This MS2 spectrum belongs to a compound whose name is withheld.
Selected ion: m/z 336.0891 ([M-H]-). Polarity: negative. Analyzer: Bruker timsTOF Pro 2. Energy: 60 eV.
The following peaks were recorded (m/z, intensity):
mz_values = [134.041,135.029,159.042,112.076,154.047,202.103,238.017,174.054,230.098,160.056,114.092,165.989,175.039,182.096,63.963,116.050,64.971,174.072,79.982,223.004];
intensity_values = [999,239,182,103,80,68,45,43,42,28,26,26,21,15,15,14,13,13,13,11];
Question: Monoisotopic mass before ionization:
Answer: 337.0959
Question: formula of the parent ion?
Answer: C14H17F3NO3S-
Question: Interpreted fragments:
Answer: 238.017 C8H7F3NO2S-; 159.042 C8H6F3-; 112.076 C6H10NO-
Question: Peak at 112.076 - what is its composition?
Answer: C6H10NO-
Question: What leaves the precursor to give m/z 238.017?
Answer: C6H10O
Question: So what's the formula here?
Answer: C14H18F3NO3S
Question: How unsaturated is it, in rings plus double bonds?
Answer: 5
Question: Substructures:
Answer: alcohol, sulfonamide, benzene ring, trifluoromethyl
Question: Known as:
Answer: N-[(1S,3R)-3-(hydroxymethyl)cyclopentyl]-3-methyl-4-(trifluoromethyl)benzene-1-sulfonamide
Question: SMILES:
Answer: Cc1cc(S(=O)(=O)NC2CCC(CO)C2)ccc1C(F)(F)F
